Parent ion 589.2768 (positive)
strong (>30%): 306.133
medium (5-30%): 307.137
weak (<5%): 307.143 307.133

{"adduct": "[2M+Na]+", "formula": "C15H17N5O", "precursor_ion": "C30H34N10NaO2+", "fragments": "306.133 C15H17N5NaO+", "instrument": "Bruker timsTOF Pro 2", "collision_energy": "20 eV", "ccs": "264.4"}
